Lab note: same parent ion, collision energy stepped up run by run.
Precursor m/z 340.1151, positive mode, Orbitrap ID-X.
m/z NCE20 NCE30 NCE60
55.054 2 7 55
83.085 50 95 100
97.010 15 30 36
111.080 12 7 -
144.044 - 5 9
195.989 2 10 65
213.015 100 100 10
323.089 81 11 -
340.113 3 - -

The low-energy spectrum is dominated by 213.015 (C8H9N2OS2+), the high-energy spectrum by 83.085 (C6H11+).
{"adduct": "[M+H]+", "formula": "C15H21N3O2S2", "smiles": "Cc1sc(NC(=S)NC(=O)C2CCCCC2)c(C(N)=O)c1C"}
